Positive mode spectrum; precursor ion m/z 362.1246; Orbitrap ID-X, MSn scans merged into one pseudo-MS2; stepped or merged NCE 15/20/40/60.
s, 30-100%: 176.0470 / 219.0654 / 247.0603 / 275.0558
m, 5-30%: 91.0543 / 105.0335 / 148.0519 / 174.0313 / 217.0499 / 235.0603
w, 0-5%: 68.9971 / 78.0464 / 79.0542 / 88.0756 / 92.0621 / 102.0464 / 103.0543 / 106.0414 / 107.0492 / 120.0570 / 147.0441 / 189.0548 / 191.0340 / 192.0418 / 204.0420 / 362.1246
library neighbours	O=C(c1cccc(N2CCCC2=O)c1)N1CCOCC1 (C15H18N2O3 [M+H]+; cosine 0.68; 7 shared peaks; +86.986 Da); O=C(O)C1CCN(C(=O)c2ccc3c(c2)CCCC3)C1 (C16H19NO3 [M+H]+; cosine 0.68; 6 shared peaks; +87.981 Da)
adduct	[M+H]+
formula	C18H19NO7
diagnostic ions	105.0335 = benzoyl; 91.0543 = benzyl/tropylium
smiles	COc1cc2c(C)c(CC(=O)N3CCOCC3)c(=O)oc2c(C=O)c1O
name	7-Hydroxy-6-methoxy-4-methyl-3-(2-morpholino-2-oxoethyl)-2-oxo-2H-chromene-8-carbaldehyde
